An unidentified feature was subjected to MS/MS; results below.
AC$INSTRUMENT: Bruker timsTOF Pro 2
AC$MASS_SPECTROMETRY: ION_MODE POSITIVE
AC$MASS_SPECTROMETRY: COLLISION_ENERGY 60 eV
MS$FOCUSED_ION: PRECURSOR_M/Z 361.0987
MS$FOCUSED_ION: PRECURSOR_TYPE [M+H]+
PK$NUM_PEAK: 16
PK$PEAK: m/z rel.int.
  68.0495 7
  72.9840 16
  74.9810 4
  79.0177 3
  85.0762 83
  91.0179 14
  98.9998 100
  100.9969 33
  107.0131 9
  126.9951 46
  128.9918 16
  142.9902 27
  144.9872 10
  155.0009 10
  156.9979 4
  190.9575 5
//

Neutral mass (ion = [M+H]+): 361.0987 - 1.0073 = 360.0914 Da.
125 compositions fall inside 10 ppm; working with C15H21ClN2O4S (+1.0 ppm; RDBE 6).
Fragment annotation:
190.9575 C6H4ClO3S+, loss of C9H18N2O
126.9951 C6H4ClO+, loss of C9H18N2O3S
98.9998 C5H4Cl+, loss of C10H18N2O4S
91.0179 C6H3O+, loss of C9H19ClN2O3S
85.0762 C4H9N2+, loss of C11H13ClO4S
79.0177 C5H3O+, loss of C10H19ClN2O3S
68.0495 C4H6N+, loss of C11H16ClNO4S
The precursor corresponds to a C15H21ClN2O4S species with structure CCCOc1cc(S(=O)(=O)N2CCN(C(C)=O)CC2)ccc1Cl.
